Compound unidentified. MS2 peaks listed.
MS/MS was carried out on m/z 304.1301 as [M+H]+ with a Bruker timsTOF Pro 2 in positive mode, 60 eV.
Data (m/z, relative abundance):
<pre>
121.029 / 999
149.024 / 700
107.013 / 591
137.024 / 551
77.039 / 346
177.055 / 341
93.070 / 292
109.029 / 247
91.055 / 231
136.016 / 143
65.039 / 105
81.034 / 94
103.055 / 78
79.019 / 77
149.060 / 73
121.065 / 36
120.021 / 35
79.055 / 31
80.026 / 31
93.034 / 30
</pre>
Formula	C15H17N3O4
Smiles	Cc1nc(CN(C)C(=O)c2ccc3c(c2)OCCCO3)no1
